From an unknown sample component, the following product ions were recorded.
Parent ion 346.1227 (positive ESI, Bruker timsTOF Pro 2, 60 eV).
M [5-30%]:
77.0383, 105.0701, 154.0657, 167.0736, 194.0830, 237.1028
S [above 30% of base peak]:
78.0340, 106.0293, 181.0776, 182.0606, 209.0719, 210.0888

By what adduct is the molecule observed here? [M+H]+. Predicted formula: C17H19N3O3S. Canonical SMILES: CN(C)S(=O)(=O)c1ccc2c(c1)N(C(=O)c1cccnc1)CCC2.
